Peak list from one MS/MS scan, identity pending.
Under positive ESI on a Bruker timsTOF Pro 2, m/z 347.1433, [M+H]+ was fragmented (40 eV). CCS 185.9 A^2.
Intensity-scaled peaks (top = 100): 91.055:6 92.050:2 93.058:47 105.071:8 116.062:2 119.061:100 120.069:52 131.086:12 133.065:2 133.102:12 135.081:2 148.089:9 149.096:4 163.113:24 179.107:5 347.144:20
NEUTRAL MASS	346.1351
DIAGNOSTIC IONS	91.055 = benzyl/tropylium
FORMULA	C18H22N2O3S
SMILES	COc1cc(C)c(S(=O)(=O)N2CCc3cnccc32)cc1C(C)C
